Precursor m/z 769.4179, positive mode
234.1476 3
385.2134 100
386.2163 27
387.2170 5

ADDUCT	[2M+H]+
FORMULA	C22H28N2O4
FRAGMENTS	385.2134 C22H29N2O4+, 234.1476 C14H20NO2+
GROUPS	ester, amide, methoxy, benzene ring
SMILES	COC(=O)c1cccc(NC(=O)CCNC(=O)C23CC4CC(CC(C4)C2)C3)c1
INSTRUMENT	Bruker timsTOF Pro 2
COLLISION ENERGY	20 eV
CCS	283.7
